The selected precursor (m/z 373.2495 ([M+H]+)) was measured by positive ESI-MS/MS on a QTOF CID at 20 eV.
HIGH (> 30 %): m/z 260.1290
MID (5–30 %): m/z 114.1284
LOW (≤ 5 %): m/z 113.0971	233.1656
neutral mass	372.2413
formula	C22H32N2O3
fragments	260.1290 C15H18NO3+; 114.1284 C7H16N+
groups	amide; benzene ring
smiles	CC(C)C1CCOC1C(=O)Nc1ccccc1C(=O)N(C)C1CCCCC1
